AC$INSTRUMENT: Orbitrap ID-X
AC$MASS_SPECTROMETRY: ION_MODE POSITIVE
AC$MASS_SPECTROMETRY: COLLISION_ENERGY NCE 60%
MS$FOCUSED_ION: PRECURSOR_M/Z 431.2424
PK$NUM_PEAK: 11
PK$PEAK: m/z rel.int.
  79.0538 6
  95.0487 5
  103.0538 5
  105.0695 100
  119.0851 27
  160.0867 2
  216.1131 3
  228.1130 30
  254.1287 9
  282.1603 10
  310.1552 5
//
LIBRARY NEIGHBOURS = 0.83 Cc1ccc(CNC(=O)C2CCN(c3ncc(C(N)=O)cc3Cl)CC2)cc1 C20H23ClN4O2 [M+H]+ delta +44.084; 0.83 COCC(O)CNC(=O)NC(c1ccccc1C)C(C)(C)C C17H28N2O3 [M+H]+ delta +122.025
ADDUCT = [M+H]+
CANDIDATE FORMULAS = C19H35FN6S2 (+0.6 ppm), C17H36ClFN4O5 (-1.6 ppm), C18H40ClN2O5P (-2.8 ppm), C26H30N4O2 (-4.1 ppm); 50 CHNOPSFCl formulas within 5 ppm
FORMULA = C26H30N4O2
SMILES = c1(Oc2ccc(CC)cc2)nccnc1N1CCC(C(=O)NC(C)c2ccccc2)CC1
